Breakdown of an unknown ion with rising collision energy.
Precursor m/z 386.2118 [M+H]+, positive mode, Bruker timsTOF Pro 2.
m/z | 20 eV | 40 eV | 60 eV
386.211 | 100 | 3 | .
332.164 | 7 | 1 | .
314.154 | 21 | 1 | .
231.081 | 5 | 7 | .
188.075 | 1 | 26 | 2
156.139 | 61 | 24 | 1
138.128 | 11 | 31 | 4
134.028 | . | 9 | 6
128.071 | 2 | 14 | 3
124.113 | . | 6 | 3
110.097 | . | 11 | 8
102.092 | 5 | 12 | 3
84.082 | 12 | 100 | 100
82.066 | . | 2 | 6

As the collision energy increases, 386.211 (C18H32N3O4S+) gives way to 84.082 (C5H10N+) as the dominant ion.
Fragment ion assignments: 314.154 C14H24N3O3S+; 188.075 C8H14NO2S+; 156.139 C9H18NO+; 138.128 C9H16N+; 128.071 C6H10NO2+; 110.097 C7H12N+; 102.092 C5H12NO+; 84.082 C5H10N+
Neutral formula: C18H31N3O4S
Translate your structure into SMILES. O=C(NC1CCCN(S(=O)(=O)C2CC2)C1)N1CCCC(OC2CCC2)C1
